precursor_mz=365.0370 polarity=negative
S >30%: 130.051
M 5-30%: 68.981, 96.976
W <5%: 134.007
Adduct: [M-H]-
Candidate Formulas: C15H12F5O3P (-0.4 ppm), C16H15ClN2O4S (+0.5 ppm), C14H14N4O4S2 (-3.7 ppm), C13H14Cl2F2N4O2 (-5.2 ppm), C15H15F4O2PS (-6.5 ppm); 169 CHNOPSFCl formulas within 10 ppm
Formula: C16H15ClN2O4S
Smiles: O=C(O)C1COCCN1C(=O)Cc1csc(-c2ccccc2Cl)n1
Instrument: Bruker timsTOF Pro 2
Collision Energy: 60 eV
Ccs: 187.4
